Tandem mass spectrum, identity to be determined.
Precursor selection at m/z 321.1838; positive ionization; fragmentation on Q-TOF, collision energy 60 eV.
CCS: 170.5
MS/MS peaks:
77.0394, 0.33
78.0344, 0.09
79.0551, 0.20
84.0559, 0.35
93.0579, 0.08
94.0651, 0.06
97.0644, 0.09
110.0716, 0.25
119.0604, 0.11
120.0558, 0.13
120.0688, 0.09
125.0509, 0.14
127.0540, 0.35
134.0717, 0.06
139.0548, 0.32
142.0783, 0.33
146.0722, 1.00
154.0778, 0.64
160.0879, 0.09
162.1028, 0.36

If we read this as [M+H]+, the neutral should be 321.1838 - 1.0073 = 320.1765 Da.
We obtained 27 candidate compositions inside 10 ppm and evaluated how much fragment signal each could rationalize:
C17H25ClN4 -0.8 ppm, 91%
C15H21FN6O +1.4 ppm, 100%
C13H26FN4O2P -3.8 ppm, 95%
C18H20N6 +4.9 ppm, 97%
C15H24N6S -5.6 ppm, 97%
C18H20N6 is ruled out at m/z 125.0509, a fragment that C15H21FN6O explains as C6H6FN2+.
best_formula=C15H21FN6O ppm_error=+1.4 rdbe=8
Peak-by-peak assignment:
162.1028 C9H12N3+, loss of C6H10FN3O
154.0778 C7H9FN3+, loss of C8H13N3O
142.0783 C6H9FN3+, loss of C9H13N3O
125.0509 C6H6FN2+, loss of C9H16N4O
120.0558 C6H6N3+, loss of C9H16FN3O
119.0604 C7H7N2+, loss of C8H15FN4O
110.0716 C5H8N3+, loss of C10H14FN3O
97.0644 C6H9O+, loss of C9H13FN6
84.0559 C3H6N3+, loss of C12H16FN3O
Substructure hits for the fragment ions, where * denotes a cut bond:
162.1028 *CC1CC(c2nncn2C)CC1*
154.0778 *CNc1ncnc(CC)c1F
142.0783 *Nc1ncnc(CC)c1F
125.0509 *c1ncnc(CC)c1F
The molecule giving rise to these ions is CCc1ncnc(NCC2CC(c3nncn3C)CC2O)c1F (C15H21FN6O).
